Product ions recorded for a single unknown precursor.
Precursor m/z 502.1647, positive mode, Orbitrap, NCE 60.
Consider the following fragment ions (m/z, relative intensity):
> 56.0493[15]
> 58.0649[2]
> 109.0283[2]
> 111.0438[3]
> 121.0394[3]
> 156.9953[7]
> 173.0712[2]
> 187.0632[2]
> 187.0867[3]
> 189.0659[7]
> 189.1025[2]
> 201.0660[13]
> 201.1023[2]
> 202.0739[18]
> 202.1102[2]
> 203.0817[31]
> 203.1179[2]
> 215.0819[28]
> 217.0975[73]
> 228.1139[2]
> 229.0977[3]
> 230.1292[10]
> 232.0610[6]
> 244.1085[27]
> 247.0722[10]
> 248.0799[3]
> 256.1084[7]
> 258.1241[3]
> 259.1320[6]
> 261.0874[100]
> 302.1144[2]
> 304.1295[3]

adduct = [M+H]+
formula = C24H27N3O7S
groups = carboxylic acid, aniline nitrogen, sulfonamide, benzene ring, piperazine
smiles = c1(-c2ccc(N3CCN(S(=O)(=O)c4ccc(OC(C)C)cc4)CC3)cc2OCC(=O)O)ncco1
name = Asapiprant
